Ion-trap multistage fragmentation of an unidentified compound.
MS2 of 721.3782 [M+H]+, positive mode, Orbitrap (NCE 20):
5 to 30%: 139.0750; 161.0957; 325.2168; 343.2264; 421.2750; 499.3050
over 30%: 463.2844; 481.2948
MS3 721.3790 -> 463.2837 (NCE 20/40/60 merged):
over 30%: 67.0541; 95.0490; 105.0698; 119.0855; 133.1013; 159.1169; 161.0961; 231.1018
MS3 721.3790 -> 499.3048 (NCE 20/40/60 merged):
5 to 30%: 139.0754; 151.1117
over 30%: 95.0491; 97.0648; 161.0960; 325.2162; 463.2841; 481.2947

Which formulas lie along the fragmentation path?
C38H57O13+ -(C8H18O9)-> C30H39O4+
C38H57O13+ -(C8H14O7)-> C30H43O6+
FORMULA: C38H56O13
NAME: Arvenin I
SMILES: CC(=O)OC(C)(C)C=CC(=O)C(C)(O)C1C(O)CC2(C)C3CC=C4C(CC(OC5OC(CO)C(O)C(O)C5O)C(=O)C4(C)C)C3(C)C(=O)CC12C
